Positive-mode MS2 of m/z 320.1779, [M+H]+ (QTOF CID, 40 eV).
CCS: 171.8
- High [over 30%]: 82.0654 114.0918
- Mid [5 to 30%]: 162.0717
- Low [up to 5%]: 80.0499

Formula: C17H22FN3O2
Smiles: COC1CC(C(=O)NCCc2c[nH]c3cc(F)ccc23)N(C)C1
Name: (2S,4S)-N-[2-(6-fluoro-1H-indol-3-yl)ethyl]-4-methoxy-1-methylpyrrolidine-2-carboxamide
